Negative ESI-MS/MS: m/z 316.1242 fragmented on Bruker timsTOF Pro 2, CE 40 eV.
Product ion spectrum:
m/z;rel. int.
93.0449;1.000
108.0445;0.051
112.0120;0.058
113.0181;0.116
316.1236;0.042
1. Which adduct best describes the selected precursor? [M-H]-
2. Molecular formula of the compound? C15H19N5OS
3. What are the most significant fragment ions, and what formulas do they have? 113.0181 C4H5N2S-; 112.0120 C4H4N2S-; 93.0449 C5H5N2-
4. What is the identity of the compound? 2-[4-(4-methyl-1,3-thiazol-2-yl)piperazin-1-yl]-N-(pyridin-3-yl)acetamide
5. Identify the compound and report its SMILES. Cc1csc(N2CCN(CC(=O)Nc3cccnc3)CC2)n1
